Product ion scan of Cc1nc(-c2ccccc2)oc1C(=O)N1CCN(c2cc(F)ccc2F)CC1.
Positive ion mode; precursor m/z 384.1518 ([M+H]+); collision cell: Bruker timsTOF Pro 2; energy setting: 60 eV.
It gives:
77.0389 67
91.0545 5
103.0544 15
104.0499 68
105.0338 100
116.0496 6
127.0358 9
130.0654 46
140.0312 38
142.0463 5
156.0622 12
158.0600 5
160.0761 5
168.0621 7
181.0612 4
196.0806 4
CCS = 198.0
